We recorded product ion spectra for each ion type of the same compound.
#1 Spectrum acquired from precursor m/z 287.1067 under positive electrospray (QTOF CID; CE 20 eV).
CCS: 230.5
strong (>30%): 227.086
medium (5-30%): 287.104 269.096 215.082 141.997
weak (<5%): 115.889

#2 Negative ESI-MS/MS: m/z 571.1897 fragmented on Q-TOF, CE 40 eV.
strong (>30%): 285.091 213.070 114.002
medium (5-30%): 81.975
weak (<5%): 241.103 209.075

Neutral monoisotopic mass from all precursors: 286.0994 from 287.1067 as [M+H]+, 286.0985 from 571.1897 as [2M-H]-.
What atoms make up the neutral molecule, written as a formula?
C12H18N2O4S
Q: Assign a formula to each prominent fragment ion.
from the [2M-H]- precursor, 285.091 C12H17N2O4S-; 213.070 C9H13N2O2S-; 114.002 C4H4NOS-; 81.975 C3NS-
SMILES:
COc1cc(C(=O)N(CCC(=O)O)CC(C)C)sn1
